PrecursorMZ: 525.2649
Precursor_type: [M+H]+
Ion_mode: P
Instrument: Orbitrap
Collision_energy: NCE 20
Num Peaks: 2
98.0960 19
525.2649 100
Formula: C27H36N6O3S. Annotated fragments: 98.0960 C6H12N+. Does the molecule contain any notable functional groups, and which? tertiary amine; aniline nitrogen; sulfonamide; benzene ring; pyrrolidine; pyrimidine. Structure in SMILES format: Cc1cnc(Nc2ccc(OCCN3CCCC3)cc2)nc1Nc1cccc(S(=O)(=O)NC(C)(C)C)c1. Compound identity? Fedratinib.
